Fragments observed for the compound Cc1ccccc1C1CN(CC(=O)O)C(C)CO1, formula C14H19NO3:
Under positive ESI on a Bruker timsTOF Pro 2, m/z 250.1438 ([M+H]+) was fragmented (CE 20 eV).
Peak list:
119.0862:4[C9H11+] 146.0971:46[C10H12N+] 191.0949:9[C11H13NO2+] 191.1308:3[C12H17NO+] 192.1026:75[C11H14NO2+] 204.1395:4[C13H18NO+] 250.1444:100[C14H20NO3+]
